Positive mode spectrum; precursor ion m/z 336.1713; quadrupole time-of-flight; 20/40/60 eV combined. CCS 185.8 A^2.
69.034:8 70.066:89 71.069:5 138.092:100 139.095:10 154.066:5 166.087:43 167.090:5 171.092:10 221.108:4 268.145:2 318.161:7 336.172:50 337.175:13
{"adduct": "[M+H]+", "neutral_mass": "335.1634", "formula": "C20H21N3O2", "diagnostic_ions": "70.066 = pyrrolinium (proline/pyrrolidine immonium)", "rdbe": "12", "smiles": "c1cccc(-c2ccc(NC(=O)C3CCCN3C(=O)C3CC3)nc2)c1"}
